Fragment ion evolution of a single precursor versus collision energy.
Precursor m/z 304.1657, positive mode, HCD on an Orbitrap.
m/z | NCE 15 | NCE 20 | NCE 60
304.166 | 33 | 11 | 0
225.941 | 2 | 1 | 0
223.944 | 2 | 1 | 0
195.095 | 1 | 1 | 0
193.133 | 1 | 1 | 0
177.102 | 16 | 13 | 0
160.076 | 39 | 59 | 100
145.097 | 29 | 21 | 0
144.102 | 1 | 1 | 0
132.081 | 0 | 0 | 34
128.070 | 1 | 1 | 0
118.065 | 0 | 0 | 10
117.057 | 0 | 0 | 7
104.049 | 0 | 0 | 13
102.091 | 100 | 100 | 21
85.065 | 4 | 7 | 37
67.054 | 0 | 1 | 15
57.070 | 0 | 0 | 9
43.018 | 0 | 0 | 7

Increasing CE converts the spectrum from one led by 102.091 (C5H12NO+) to one led by 160.076 (C10H10NO+).
Adduct	[M+H]+
Fragments	177.102 C10H13N2O+; 160.076 C10H10NO+; 145.097 C6H13N2O2+; 132.081 C9H10N+; 118.065 C8H8N+; 104.049 C7H6N+; 102.091 C5H12NO+; 85.065 C5H9O+
Formula	C16H21N3O3
Smiles	C1C(NC(=O)NCC2CCCO2)CC(=O)N1c1ccccc1
